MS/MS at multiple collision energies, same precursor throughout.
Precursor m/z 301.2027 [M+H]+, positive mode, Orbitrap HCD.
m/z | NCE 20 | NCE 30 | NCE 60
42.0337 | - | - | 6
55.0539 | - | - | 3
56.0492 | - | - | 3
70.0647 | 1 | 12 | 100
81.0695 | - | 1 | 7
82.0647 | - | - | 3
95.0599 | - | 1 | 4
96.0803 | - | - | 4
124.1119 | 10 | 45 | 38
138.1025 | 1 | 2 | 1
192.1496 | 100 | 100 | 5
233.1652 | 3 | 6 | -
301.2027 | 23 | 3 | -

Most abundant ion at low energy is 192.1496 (C11H18N3+); at high energy it is 70.0647 (C4H8N+).
fragments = 192.1496 C11H18N3+; 124.1119 C8H14N+; 70.0647 C4H8N+
formula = C17H24N4O
smiles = Cc1cccc(OCC2CCCN(CCn3cccn3)C2)n1
